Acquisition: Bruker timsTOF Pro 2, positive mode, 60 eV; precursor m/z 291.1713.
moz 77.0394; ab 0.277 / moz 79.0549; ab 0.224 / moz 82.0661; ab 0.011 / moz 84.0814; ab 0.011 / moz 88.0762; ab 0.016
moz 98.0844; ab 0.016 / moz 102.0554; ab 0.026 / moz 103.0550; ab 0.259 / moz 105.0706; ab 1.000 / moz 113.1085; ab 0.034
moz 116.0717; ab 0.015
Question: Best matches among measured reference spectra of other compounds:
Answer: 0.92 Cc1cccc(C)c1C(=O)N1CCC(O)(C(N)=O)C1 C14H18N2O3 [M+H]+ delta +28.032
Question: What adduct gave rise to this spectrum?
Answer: [M+H]+
Question: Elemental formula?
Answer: C16H22N2O3
Question: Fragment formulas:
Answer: 105.0706 C8H9+; 103.0550 C8H7+; 77.0394 C6H5+
Question: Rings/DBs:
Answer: 7
Question: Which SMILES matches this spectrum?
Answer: CC(C(=O)N1CCCN(CC(=O)O)CC1)c1ccccc1
